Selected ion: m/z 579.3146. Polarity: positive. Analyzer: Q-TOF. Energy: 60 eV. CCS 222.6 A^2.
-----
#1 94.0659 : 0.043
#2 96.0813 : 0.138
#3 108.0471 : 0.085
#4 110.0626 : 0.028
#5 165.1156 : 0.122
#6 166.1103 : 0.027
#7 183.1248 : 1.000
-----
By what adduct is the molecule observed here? [2M+H]+
Neutral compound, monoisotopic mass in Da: 289.1539
Anyone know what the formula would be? C14H19N5O2
Major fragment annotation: 183.1248 C8H15N4O+, 96.0813 C6H10N+, 94.0659 C6H8N+
Output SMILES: Cc1cc[nH]c1C(=O)N1CCCC(O)(Cn2ccnn2)C1
